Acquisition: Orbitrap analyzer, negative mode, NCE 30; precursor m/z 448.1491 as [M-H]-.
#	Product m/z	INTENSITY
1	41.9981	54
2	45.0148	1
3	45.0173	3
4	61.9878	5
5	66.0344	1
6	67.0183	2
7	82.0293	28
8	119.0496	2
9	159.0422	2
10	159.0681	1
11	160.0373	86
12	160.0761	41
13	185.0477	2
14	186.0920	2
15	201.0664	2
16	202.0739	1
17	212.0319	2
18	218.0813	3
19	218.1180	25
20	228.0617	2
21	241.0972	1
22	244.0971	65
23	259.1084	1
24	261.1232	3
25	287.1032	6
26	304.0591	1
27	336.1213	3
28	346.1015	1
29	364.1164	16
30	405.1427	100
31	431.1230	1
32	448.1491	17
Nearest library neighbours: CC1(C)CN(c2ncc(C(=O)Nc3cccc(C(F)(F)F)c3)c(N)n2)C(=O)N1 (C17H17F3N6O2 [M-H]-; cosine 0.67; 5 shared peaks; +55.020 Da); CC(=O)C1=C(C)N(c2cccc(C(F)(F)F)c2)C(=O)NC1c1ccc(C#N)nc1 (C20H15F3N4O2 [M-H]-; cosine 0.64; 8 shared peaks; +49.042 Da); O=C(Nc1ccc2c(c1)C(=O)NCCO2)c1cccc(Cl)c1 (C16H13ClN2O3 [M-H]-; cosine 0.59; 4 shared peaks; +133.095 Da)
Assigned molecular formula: C22H22F3N3O4
Losses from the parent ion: CHNO (isocyanic acid) to 405.1427
Marker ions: 41.9981 = cyanate
Groups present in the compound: amide, methoxy, urea, benzene ring, trifluoromethyl
Annotated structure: COCCOc1ccc(C2NC(=O)NC(C)=C2C(=O)Nc2ccccc2C(F)(F)F)cc1
